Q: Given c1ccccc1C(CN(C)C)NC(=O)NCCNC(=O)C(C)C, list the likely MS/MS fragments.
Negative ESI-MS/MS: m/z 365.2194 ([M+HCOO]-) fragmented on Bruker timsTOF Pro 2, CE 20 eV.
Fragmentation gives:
(129.1033,40)
(155.0821,13)
(155.0862,7)
(319.2137,100)
Collision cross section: 194.9
